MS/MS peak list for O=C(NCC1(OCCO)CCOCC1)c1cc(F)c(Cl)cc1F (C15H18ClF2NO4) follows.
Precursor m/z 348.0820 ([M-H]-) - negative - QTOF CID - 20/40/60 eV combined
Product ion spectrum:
30-100%: 126.975 [C6HClF-] / 146.982 [C6H2ClF2-] / 200.093 [C9H14NO4-] / 348.082 [C15H17ClF2NO4-]
5-30%: 138.056 [C7H8NO2-] / 139.041 [C7H7O3-] / 226.126 / 284.050 [C13H12ClFNO3-]
0-5%: 163.080
Ion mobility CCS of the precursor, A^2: 197.7
